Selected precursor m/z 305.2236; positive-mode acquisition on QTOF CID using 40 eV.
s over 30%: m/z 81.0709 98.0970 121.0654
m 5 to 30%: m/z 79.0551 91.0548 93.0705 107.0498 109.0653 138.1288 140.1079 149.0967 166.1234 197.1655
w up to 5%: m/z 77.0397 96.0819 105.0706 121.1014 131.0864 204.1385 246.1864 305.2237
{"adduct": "[M+H]+", "formula": "C18H28N2O2", "smiles": "N(C(C)COc1cccc(C)c1)C1CCC(NC(C)=O)CC1"}
